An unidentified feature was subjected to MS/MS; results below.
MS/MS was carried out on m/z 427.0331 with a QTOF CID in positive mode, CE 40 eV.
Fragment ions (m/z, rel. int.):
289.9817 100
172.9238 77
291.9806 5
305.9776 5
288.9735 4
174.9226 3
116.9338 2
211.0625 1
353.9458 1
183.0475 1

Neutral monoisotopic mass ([M+H]+): 427.0331 - 1.0073 = 426.0258 Da
The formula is C17H19BrN2O4S (+2.2 ppm, RDBE 9).
Which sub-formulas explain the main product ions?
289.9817 C13H9BrNO2+, loss of C4H11NO2S
288.9735 C13H8BrNO2+, loss of C4H12NO2S
172.9238 C5H2BrO2+, loss of C12H18N2O2S
Suggested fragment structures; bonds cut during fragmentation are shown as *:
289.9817 *c1ccc2c(c1)CCN2C(=O)c1ccc(Br)o1
288.9735 *c1ccc2c(c1)CCN2C(=O)c1ccc(Br)o1
172.9238 *C(=O)c1ccc(Br)o1
Confirmed: CCN(CC)S(=O)(=O)c1ccc2c(c1)CCN2C(=O)c1ccc(Br)o1 (C17H19BrN2O4S).
